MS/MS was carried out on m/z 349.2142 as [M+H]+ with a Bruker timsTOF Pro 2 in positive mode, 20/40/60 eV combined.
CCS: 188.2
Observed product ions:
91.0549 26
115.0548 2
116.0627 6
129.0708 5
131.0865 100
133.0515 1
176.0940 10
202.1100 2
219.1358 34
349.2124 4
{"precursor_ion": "C20H25N6+", "formula": "C20H24N6", "groups": "tertiary amine, aniline nitrogen, benzene ring, piperazine, pyrazole, pyrimidine", "smiles": "n1cnc(N2CCN(C3CCCc4ccccc43)CC2)c2cnn(C)c12"}
